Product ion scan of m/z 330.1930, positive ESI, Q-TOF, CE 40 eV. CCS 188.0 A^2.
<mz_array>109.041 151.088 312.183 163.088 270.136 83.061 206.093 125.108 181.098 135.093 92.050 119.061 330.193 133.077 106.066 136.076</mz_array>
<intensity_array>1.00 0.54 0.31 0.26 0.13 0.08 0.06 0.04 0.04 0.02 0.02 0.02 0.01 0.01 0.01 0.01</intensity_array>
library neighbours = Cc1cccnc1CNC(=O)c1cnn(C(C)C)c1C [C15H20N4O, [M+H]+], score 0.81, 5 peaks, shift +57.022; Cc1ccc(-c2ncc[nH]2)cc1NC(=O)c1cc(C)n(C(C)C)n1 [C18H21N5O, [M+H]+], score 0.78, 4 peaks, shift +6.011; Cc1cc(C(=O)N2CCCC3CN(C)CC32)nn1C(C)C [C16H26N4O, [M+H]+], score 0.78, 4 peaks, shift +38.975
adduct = [M+H]+
formula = C17H23N5O2
fragments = 312.183 C17H22N5O+; 270.136 C14H16N5O+; 163.088 C9H11N2O+; 151.088 C8H11N2O+; 109.041 C5H5N2O+
rdbe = 9
smiles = Cc1nn(C(C)C)cc1C(=O)Nc1ccc(N2CCOCC2)cn1
